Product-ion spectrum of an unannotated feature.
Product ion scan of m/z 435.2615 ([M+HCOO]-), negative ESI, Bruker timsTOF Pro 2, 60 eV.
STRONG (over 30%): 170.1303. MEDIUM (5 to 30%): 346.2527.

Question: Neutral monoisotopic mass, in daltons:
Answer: 390.2631
Question: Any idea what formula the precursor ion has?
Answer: C22H35N4O5-
Question: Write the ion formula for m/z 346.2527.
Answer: C20H32N3O2-
Question: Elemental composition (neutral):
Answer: C21H34N4O3
Question: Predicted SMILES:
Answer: C12CC3CC(C1)CC(CC(=O)NCC(=O)NCC1CCCN(C(N)=O)C1)(C2)C3
